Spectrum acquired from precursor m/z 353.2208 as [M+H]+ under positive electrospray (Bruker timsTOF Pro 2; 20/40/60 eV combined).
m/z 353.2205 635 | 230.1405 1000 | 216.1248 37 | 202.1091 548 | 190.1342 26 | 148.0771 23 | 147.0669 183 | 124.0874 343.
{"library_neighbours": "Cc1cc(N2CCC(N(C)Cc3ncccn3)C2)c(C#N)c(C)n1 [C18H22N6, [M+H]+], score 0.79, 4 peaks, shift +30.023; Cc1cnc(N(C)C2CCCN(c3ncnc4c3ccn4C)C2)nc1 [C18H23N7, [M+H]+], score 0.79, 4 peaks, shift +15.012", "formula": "C18H24N8", "precursor_ion": "C18H25N8+", "smiles": "Cc1nc(N2CCCCC2c2nnc3n2CCCC3)c2cnn(C)c2n1"}
